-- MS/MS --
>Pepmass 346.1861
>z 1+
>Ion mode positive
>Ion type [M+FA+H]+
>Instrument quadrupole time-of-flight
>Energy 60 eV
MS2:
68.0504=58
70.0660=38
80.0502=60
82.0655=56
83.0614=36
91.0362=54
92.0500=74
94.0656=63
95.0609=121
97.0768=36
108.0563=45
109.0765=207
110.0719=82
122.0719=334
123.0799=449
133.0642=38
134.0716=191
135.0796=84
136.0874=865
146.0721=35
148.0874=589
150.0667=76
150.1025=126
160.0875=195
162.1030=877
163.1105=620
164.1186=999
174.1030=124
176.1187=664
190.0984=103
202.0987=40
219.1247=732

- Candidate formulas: C11H21F4N5 (+0.1 ppm), C15H25NO5 (+0.2 ppm), C8H25N7O3S (-2.1 ppm), C16H21N5O (-4.2 ppm), C8H22FN7O4 (+5.4 ppm); 18 CHNOPSFCl formulas within 10 ppm
- Assigned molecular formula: C16H21N5O
- Annotate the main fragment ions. 164.1186 C9H14N3+, 162.1030 C9H12N3+, 136.0874 C7H10N3+
- Output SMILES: Cc1ccc(CNc2nccc(CO)n2)c(N2CCCC2)n1
- Identify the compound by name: [2-({[6-methyl-2-(pyrrolidin-1-yl)pyridin-3-yl]methyl}amino)pyrimidin-4-yl]methanol
